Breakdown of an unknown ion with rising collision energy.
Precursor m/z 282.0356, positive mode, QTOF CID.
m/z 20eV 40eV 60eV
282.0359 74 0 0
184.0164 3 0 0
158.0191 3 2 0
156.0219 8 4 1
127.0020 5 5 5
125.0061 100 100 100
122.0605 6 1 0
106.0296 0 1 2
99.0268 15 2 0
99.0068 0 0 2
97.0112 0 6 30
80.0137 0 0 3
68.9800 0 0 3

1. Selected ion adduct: [M+H]+
2. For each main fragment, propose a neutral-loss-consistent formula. 125.0061 C6H5OS+; 99.0268 C5H7S+; 97.0112 C5H5S+
3. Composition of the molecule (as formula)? C13H12ClNO2S
4. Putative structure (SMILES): c1(Cl)cc(NC(=O)c2ccc(C)s2)ccc1OC
